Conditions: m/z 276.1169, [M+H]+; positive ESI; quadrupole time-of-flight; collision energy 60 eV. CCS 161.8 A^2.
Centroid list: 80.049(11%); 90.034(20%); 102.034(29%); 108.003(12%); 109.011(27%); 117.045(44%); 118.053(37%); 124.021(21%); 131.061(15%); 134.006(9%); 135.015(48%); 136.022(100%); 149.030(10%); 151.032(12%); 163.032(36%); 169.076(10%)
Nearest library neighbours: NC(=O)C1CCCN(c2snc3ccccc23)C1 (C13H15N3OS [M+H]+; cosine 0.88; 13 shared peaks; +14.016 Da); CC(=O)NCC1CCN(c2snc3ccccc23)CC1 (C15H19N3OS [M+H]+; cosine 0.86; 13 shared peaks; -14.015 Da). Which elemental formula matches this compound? C14H17N3OS. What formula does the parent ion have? C14H18N3OS+. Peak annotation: 163.032 C8H7N2S+, 136.022 C7H6NS+, 135.015 C7H5NS+. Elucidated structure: NC(=O)CC1CCN(c2snc3ccccc23)CC1.
